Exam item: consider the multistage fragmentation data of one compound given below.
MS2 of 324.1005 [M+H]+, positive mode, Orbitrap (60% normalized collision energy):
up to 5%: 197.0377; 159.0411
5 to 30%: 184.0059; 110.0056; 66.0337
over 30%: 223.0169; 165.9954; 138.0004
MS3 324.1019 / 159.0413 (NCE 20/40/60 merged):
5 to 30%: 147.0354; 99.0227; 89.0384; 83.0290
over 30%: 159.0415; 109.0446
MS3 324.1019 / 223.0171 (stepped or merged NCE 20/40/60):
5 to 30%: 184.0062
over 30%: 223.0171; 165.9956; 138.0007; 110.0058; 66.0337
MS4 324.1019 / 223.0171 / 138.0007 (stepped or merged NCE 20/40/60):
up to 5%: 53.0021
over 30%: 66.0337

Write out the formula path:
C14H18N3O4S+, minus C5H11NO gives C9H7N2O3S+
1. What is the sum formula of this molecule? C14H17N3O4S
2. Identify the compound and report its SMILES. Cn1c(=O)c2cc(C(=O)NCC3CCCO3)sc2n(C)c1=O
